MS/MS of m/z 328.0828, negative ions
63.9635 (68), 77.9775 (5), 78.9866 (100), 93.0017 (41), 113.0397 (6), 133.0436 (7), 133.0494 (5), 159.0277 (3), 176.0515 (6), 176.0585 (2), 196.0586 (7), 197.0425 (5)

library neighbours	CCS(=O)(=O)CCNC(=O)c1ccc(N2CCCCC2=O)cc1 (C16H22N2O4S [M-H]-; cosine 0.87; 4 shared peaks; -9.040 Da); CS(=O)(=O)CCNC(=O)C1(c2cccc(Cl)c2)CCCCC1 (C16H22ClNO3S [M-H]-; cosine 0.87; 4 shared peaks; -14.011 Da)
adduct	[M-H]-
formula	C15H17F2NO3S
precursor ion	C15H16F2NO3S-
fragments	93.0017 C2H5O2S-; 78.9866 CH3O2S-; 63.9635 O2S-
smiles	O=C(NC1CCCS(=O)(=O)C1)C1CC1c1cccc(F)c1F
instrument	Bruker timsTOF Pro 2
collision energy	40 eV
ccs	179.1
